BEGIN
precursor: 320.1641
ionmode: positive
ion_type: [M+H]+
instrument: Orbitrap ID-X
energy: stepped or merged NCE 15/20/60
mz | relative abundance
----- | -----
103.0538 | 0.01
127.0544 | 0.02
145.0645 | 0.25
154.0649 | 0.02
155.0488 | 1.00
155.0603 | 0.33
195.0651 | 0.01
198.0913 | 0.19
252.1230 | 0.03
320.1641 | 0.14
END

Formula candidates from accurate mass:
C21H21NO2 (-1.3 ppm), C14H21N7S (-3.4 ppm), C10H23F2N3O6 (+4.2 ppm), C15H27Cl2N3 (-4.3 ppm); 15 CHNOPSFCl formulas within 5 ppm
Q: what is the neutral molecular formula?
C21H21NO2
Q: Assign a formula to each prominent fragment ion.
198.0913 C13H12NO+; 155.0488 C11H7O+; 145.0645 C10H9O+
